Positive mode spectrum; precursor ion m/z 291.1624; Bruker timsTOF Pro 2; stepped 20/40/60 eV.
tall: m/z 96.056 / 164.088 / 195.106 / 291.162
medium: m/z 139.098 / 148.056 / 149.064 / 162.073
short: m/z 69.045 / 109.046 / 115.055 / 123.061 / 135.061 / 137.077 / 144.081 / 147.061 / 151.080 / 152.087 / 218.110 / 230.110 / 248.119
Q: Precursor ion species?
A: [M+H]+
Q: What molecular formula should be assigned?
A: C15H19FN4O
Q: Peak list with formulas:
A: 164.088 C10H11FN+, 162.073 C10H9FN+, 149.064 C9H8FN+, 139.098 C6H11N4+, 96.056 C4H6N3+
Q: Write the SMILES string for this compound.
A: Cc1cc(C2CN(Cc3cnn(C)n3)CCO2)ccc1F
